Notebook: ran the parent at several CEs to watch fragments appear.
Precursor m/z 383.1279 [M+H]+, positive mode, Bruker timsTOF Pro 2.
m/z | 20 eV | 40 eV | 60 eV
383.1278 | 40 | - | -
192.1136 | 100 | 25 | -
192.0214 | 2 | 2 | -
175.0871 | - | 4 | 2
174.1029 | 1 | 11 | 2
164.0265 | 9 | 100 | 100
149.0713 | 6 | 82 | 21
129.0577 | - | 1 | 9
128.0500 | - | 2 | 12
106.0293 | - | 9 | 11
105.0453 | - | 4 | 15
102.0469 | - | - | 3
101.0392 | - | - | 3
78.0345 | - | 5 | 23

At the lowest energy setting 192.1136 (C10H14N3O+) is the base peak; at the highest, 164.0265 (C9H7ClN+) is.
Write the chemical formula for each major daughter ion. 192.1136 C10H14N3O+, 174.1029 C10H12N3+, 164.0265 C9H7ClN+, 149.0713 C8H9N2O+, 128.0500 C9H6N+, 106.0293 C6H4NO+, 105.0453 C6H5N2+, 78.0345 C5H4N+
Best-fit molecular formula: C20H19ClN4O2
Deduced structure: O=C(Cc1c[nH]c2cccc(Cl)c12)N1CCN(C(=O)c2ccccn2)CC1
